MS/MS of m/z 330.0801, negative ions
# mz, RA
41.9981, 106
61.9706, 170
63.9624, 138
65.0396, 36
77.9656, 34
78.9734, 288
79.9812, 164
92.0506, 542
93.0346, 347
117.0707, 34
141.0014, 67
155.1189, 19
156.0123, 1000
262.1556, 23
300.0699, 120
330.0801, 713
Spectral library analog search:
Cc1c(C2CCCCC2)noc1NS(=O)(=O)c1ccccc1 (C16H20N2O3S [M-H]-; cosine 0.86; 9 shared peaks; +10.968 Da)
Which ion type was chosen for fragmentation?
[M-H]-
Which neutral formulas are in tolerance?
C17H17NO4S (-1.4 ppm), C11H18N5O3PS (+1.7 ppm), C12H17F4NO3S (+2.6 ppm), C10H17N7O2S2 (-3.4 ppm), C8H16F3N7S2 (+3.9 ppm); 34 CHNOPSFCl formulas within 5 ppm
Molecular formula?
C17H17NO4S
Interpreted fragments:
156.0123 C6H6NO2S-; 79.9812 H2NO2S-; 78.9734 HNO2S-; 63.9624 O2S-; 61.9706 NOS-
List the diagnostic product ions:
41.9981 = cyanate
Which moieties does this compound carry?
amide; sulfonamide; benzene ring
SMILES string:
O=C(CC1OCCc2ccccc21)NS(=O)(=O)c1ccccc1
Which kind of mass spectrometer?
Orbitrap ID-X, MSn scans merged into one pseudo-MS2
Energy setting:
stepped or merged NCE 20/40/45/60
